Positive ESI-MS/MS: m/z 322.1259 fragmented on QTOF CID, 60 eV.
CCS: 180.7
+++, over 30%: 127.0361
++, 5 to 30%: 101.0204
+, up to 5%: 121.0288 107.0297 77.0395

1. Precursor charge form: [M+H]+
2. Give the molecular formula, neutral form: C17H17F2NO3
3. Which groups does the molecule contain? amide, alcohol, benzene ring, aryl fluoride
4. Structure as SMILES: CN(CCO)C(=O)c1ccc(OCc2ccc(F)c(F)c2)cc1
5. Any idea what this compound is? 4-[(3,4-difluorophenyl)methoxy]-N-(2-hydroxyethyl)-N-methylbenzamide
